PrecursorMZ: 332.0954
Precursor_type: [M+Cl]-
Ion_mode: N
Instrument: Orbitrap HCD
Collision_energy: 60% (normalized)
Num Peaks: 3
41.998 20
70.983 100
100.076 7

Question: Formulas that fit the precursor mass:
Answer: C12H19N5O2S (+0.2 ppm), C13H25Cl2NO2 (-0.8 ppm), C20H15N3 (-2.0 ppm), C10H21FN3O4P (+2.1 ppm), C7H14F3N9O (-4.5 ppm); 13 CHNOPSFCl formulas within 5 ppm
Question: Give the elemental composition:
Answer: C12H19N5O2S
Question: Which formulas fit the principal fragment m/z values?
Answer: 41.998 CNO-
Question: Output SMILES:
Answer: CC(C)(C)C(=O)N1CCN(C(=O)Nc2cnns2)CC1
